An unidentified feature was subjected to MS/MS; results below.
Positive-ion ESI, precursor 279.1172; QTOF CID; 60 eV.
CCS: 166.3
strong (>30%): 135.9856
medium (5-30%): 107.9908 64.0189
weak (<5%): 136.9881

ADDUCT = [M+H]+
FORMULA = C14H18N2O2S
SMILES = CC(C)(C)C1CN(C(=O)c2cscc2C#N)CCO1
